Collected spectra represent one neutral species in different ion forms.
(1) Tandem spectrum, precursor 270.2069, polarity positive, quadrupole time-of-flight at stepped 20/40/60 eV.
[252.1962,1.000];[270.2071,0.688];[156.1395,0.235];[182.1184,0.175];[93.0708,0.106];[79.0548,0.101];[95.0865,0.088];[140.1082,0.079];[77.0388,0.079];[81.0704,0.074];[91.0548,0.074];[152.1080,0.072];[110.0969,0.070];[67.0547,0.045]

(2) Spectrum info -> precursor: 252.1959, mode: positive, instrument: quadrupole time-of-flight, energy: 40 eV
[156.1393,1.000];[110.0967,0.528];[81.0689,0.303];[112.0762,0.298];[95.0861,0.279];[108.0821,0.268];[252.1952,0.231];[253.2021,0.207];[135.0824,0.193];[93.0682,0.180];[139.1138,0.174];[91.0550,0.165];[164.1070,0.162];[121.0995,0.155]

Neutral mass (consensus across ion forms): 269.1996 from 270.2069 as [M+H]+; 269.1992 from 252.1959 as [M+H-H2O]+
{"formula": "C15H27NO3", "fragments": "from the [M+H-H2O]+ precursor, 156.1393 C9H18NO+, 112.0762 C6H10NO+, 110.0967 C7H12N+, 95.0861 C7H11+, 81.0689 C6H9+", "smiles": "CC(C)C(O)CC(=O)N1CCC2(CCOCC2)CC1"}
